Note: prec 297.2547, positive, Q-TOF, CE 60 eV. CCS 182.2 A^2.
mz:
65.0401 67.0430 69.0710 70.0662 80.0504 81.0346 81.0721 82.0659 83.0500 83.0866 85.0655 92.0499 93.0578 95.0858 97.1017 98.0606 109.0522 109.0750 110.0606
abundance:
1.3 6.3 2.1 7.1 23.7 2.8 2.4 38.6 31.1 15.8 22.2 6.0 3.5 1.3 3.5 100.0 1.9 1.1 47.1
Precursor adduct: [M+H]+
What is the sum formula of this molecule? C17H32N2O2
Any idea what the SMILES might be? COC1(C(=O)NC(C)CCC2CCCCC2)CCNCC1
